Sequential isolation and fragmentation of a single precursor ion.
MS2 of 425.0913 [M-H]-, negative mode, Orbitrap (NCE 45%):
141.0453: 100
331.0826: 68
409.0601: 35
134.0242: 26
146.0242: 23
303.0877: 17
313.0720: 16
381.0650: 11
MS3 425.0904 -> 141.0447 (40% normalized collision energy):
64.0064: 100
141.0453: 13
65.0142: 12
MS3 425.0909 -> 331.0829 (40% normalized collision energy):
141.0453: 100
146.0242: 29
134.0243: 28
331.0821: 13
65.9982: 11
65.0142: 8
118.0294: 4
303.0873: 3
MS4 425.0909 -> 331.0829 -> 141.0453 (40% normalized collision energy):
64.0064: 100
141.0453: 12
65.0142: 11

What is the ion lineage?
C20H17N4O5S- -(C2H6O2S)-> C18H11N4O3-
Elemental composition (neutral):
C20H18N4O5S
Propose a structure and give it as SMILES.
COc1cccc(-c2nc3c(c(S(C)(=O)=O)nn3-c3ccccc3)c(=O)[nH]2)c1OC
